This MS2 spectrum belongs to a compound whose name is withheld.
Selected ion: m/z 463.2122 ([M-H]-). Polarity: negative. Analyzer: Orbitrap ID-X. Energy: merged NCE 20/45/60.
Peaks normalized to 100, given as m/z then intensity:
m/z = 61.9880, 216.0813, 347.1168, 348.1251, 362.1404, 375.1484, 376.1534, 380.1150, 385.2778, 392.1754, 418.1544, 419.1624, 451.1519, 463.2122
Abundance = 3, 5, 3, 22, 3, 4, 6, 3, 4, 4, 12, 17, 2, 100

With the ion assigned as [M-H]-, the free molecule has mass 463.2122 + 1.0073 = 464.2195.
Candidates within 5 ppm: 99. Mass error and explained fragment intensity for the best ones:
C22H25FN10O -0.4 ppm, 80%
C16H39Cl2N6O3P -0.8 ppm, 77%
C13H36N8O6S2 -1.0 ppm, 83%
C17H37FN2O9S -1.9 ppm, 77%
C29H28N4O2 -3.8 ppm, 80%
Tied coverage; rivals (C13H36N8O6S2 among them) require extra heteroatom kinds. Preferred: C29H28N4O2, -3.8 ppm, RDBE 18.
Fragments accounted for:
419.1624 C27H21N3O2-, loss of C2H6N
418.1544 C27H20N3O2-, loss of dimethylamine or ethylamine (C2H7N)
392.1754 C26H22N3O-, loss of C3H5NO
375.1484 C26H19N2O-, loss of C3H8N2O
348.1251 C24H16N2O-, loss of C5H11N2O
Fragments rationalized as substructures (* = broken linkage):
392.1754 *C#Cc1ccc2c(C(=Nc3ccc(CN(C)C)cc3)c3ccccc3)c(O)[nH]c2c1
348.1251 *C#Cc1ccc2c(C(=Nc3ccc(C*)cc3)c3ccccc3)c(O)[nH]c2c1
Compound: CCNC(=O)C#Cc1ccc2c(C(=Nc3ccc(CN(C)C)cc3)c3ccccc3)c(O)[nH]c2c1; Formula: C29H28N4O2
